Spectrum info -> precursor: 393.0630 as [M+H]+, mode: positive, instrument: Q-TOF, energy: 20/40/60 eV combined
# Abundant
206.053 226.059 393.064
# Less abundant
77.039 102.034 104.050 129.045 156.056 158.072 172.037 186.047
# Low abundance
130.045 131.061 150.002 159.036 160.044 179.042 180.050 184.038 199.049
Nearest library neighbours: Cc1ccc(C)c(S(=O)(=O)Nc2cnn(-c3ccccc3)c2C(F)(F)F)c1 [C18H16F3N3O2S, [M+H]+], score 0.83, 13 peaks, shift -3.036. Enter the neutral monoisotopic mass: 392.0555. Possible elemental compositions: C17H11F3N4O2S (+0.6 ppm), C11H21O11PS (+3.8 ppm), C19H18ClO5P (-5.9 ppm), C13H15F2N4O4PS (+9.6 ppm), C11H16F3N2O8P (-10.0 ppm); 226 CHNOPSFCl formulas within 10 ppm. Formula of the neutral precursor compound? C17H11F3N4O2S. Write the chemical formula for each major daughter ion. 226.059 C10H7F3N3+, 158.072 C9H8N3+, 102.034 C7H4N+. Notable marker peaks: 77.039 = phenyl. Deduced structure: N#Cc1cccc(S(=O)(=O)Nc2cnn(-c3ccccc3)c2C(F)(F)F)c1. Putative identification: 3-cyano-N-[1-phenyl-5-(trifluoromethyl)-1H-pyrazol-4-yl]benzene-1-sulfonamide.
